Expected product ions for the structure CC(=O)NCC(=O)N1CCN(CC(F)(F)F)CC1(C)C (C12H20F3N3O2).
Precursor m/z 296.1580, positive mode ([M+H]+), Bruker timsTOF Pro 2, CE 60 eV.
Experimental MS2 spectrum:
m/z | 72.045 | 81.057 | 85.053 | 96.083 | 101.072 | 106.047 | 110.021 | 112.112 | 124.037 | 125.069 | 125.075 | 150.051 | 154.086
Int. | 100 | 3 | 3 | 15 | 36 | 15 | 6 | 2 | 5 | 8 | 3 | 5 | 10
